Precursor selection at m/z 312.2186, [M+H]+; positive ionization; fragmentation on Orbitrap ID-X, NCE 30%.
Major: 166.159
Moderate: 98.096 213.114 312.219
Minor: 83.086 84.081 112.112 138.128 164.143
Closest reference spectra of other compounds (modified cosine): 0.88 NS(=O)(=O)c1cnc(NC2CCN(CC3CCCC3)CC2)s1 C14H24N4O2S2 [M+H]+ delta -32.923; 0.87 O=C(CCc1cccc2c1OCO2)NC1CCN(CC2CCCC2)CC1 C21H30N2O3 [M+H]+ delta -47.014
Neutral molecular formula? C18H25N5
Write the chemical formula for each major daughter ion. 213.114 C12H13N4+, 166.159 C11H20N+, 98.096 C6H12N+, 84.081 C5H10N+
Fingerprint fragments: 84.081 = tetrahydropyridinium (piperidine type)
Rings/DBs: 9
Which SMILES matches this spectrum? c1cc2c(NC3CCN(CC4CCCC4)CC3)ncnc2cn1
